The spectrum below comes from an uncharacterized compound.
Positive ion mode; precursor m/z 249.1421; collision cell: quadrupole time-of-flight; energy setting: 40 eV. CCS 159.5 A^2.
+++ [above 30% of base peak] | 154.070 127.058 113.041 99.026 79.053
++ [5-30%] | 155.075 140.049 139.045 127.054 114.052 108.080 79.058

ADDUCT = [M+H-H2O]+
FORMULA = C14H22N2OS
SMILES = CC(C)(C)c1csc(CN2CC(O)(C3CC3)C2)n1
